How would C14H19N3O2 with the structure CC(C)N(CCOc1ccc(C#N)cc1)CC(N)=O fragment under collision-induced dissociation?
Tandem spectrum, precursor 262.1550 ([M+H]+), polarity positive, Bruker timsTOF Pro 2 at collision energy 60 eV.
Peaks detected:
[75.023, 22]
[91.054, 55]
[102.034, 100]
[116.050, 34]
[117.058, 17]
[118.066, 14]
[119.050, 14]
[128.050, 18]
Ion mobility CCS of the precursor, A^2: 167.5
